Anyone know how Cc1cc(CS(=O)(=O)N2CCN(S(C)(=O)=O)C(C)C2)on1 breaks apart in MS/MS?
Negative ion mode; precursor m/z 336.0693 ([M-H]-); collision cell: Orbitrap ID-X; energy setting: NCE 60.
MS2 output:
peaks = [(60.975,0.057),(63.962,1.000),(64.970,0.242),(77.978,0.132),(78.986,0.815),(79.957,0.210),(91.994,0.032),(93.997,0.423),(94.030,0.059),(95.038,0.056),(96.009,0.076),(96.045,0.282),(104.989,0.146),(111.033,0.051),(117.973,0.042),(119.005,0.036),(120.012,0.266),(134.028,0.032),(160.008,0.030),(177.071,0.165)]
